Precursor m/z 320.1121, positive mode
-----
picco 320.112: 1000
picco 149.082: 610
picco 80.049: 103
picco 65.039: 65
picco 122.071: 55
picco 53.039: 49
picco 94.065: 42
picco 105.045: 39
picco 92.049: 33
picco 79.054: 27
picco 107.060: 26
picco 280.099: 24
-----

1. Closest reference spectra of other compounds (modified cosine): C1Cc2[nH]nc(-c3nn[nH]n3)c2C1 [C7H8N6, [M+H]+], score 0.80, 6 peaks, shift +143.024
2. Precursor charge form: [M+H]+
3. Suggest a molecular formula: C15H12F3N5
4. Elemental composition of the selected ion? C15H13F3N5+
5. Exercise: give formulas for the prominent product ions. 94.065 C6H8N+, 92.049 C6H6N+
6. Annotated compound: N-(3-(trifluoromethyl)phenyl)-6,7-dihydro-5H-cyclopenta(d)(1,2,4)triazolo(1,5-a)pyrimidin-8-amine
7. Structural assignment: FC(F)(F)c1cccc(Nc2c3c(nc4ncnn24)CCC3)c1
8. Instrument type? Orbitrap ID-X, MSn scans merged into one pseudo-MS2
9. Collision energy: stepped or merged NCE 20/40/60
